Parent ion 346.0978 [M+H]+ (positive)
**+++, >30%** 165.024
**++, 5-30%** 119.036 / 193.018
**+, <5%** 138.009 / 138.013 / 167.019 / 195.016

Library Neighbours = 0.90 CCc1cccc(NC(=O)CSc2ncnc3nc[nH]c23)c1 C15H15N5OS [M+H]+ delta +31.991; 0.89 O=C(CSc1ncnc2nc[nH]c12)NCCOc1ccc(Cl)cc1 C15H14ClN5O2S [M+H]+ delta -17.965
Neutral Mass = 345.0896
Candidate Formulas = C10H10F3N9O2 (-1.3 ppm), C20H12FN3O2 (-2.4 ppm), C15H21ClNO4P (+2.5 ppm), C15H15N5O3S (+2.8 ppm); 87 CHNOPSFCl formulas within 10 ppm
Formula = C15H15N5O3S
Fragments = 193.018 C7H5N4OS+; 165.024 C6H5N4S+; 119.036 C5H3N4+
Name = N-(3,4-dimethoxyphenyl)-2-(9H-purin-6-ylsulfanyl)acetamide
Smiles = COc1ccc(NC(=O)CSc2ncnc3[nH]cnc23)cc1OC
Instrument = Bruker timsTOF Pro 2
Collision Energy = 40 eV
Ccs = 182.6
